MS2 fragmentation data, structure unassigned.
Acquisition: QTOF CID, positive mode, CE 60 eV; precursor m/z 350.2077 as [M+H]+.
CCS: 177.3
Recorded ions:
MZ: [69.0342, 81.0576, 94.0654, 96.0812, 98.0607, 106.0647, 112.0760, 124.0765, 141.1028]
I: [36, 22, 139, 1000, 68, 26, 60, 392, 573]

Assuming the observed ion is [M+H]+, M is 350.2077 - 1.0073 = 349.2004 Da.
Taking C18H27N3O4 from the 28 candidates at 10 ppm (+0.8 ppm error, RDBE 7).
Assigned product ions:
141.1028 C7H13N2O+, loss of C11H15NO3
124.0765 C7H10NO+, loss of C11H18N2O3
112.0760 C6H10NO+, loss of C12H18N2O3
98.0607 C5H8NO+, loss of C13H20N2O3
96.0812 C6H10N+, loss of C12H18N2O4
94.0654 C6H8N+, loss of C12H20N2O4
69.0342 C4H5O+, loss of C14H23N3O3
Note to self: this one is COc1ccc(CCNC(=O)C(C)N2CCC(C(N)=O)C2)cc1OC, C18H27N3O4.
